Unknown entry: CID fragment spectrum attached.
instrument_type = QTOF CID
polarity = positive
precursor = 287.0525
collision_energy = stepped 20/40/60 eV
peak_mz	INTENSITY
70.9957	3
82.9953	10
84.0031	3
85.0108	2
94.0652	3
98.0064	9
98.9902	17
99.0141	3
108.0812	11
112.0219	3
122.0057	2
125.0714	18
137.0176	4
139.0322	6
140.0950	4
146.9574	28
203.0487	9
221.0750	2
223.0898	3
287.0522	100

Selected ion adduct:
[M+H]+
Top-ranked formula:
C11H14N2O3S2
Q: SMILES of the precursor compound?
CC(C)(C)c1cc(NS(=O)(=O)c2cccs2)no1
What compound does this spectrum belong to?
N-(5-tert-butyl-1,2-oxazol-3-yl)thiophene-2-sulfonamide
